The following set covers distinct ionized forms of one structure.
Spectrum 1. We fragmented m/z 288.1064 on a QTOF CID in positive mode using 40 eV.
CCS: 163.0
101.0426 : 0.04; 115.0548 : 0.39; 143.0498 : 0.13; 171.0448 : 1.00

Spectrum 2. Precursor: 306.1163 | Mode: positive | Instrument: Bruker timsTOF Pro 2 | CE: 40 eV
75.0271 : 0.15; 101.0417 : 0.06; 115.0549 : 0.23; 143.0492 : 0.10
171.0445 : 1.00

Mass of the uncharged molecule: 305.1097 from 288.1064 as [M+H-H2O]+, 305.1090 from 306.1163 as [M+H]+.
{"formula": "C16H19NO3S", "fragments": "from the [M+H-H2O]+ precursor, 171.0448 C11H7O2+, 143.0498 C10H7O+, 115.0548 C9H7+, 101.0426 C5H9S+", "smiles": "CSC(CO)C(C)NC(=O)c1occc1-c1ccccc1", "name": "N-[4-hydroxy-3-(methylsulfanyl)butan-2-yl]-3-phenylfuran-2-carboxamide"}
